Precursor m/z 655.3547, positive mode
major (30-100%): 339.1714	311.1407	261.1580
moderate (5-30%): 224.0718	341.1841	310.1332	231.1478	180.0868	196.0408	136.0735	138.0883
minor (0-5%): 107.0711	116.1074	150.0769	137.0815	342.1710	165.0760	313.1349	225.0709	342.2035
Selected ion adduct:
[2M+Na]+
Give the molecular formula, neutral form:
C15H28N2O3S
Enter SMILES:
CCS(=O)C1CCCCC1NC(=O)N1CCCC(CO)C1
Which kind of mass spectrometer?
Bruker timsTOF Pro 2
Which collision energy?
60 eV
CCS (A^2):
254.3
